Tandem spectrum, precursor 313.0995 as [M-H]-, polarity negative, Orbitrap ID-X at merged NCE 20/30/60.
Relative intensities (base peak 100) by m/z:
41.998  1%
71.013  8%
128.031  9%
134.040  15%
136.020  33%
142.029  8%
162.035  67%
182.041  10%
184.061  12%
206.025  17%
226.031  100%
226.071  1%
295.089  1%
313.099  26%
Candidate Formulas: C9H17ClF2N6O2 (-0.6 ppm), C14H19ClF4O (+2.3 ppm), C12H16ClFN6O (+3.1 ppm), C14H16F2N2O4 (-3.3 ppm); 28 CHNOPSFCl formulas within 5 ppm
Formula: C14H16F2N2O4
Fragments: 184.061 C8H10NO4-, 134.040 C8H5FN-, 128.031 C6H4F2N-
Smiles: O=C(CC(C(=O)O)N1CCOCC1)Nc1ccc(F)cc1F
